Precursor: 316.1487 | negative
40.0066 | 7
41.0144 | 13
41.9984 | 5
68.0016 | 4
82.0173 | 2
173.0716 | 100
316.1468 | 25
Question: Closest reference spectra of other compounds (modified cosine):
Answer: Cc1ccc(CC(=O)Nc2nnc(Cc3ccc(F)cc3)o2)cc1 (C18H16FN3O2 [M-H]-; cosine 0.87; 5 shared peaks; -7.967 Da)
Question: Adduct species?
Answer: [M-H]-
Question: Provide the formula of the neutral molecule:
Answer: C17H23N3OS
Question: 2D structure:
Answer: CCCCCCc1nnc(NC(=O)CCc2ccccc2)s1
Question: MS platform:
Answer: Orbitrap ID-X, MSn scans merged into one pseudo-MS2
Question: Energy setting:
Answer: merged NCE 20/40/45/60
